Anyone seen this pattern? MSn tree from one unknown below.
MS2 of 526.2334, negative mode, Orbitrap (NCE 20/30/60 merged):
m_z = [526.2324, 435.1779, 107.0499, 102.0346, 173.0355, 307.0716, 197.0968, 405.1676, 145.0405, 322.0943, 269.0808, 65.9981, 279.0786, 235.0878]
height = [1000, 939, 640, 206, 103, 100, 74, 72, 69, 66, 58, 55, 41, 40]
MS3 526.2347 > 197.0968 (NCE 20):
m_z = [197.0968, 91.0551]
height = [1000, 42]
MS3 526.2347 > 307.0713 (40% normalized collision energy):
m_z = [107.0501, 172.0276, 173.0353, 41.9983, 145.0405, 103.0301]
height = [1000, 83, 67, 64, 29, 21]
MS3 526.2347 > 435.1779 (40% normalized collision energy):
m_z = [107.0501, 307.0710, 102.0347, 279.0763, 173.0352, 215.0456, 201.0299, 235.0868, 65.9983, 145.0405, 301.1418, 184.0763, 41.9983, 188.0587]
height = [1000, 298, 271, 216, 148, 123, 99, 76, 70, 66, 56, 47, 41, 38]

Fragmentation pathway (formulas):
C31H32N3O5- -(C17H19N3O4)-> C14H13O-
C31H32N3O5- -(C14H21NO)-> C17H11N2O4-
C31H32N3O5- -(C7H7)-> C24H25N3O5-
{"adduct": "[M-H]-", "formula": "C31H33N3O5", "smiles": "c1cc(OCc2ccccc2)c(C)cc1C(O)=C1C(=O)C(=O)N(CCCN2CCOCC2)C1c1ccncc1"}
